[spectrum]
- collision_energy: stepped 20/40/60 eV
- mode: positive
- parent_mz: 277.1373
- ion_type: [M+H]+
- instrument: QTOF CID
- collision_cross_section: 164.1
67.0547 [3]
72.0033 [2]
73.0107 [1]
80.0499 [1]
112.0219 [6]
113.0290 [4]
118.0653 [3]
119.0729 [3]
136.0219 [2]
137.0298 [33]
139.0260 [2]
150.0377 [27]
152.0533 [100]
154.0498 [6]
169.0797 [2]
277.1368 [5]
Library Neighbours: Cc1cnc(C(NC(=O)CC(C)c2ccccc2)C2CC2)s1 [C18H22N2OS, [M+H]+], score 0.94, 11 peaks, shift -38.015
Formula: C15H20N2OS
Smiles: n1c(C)csc1C(NC(=O)CC1C=CCC1)C1CC1
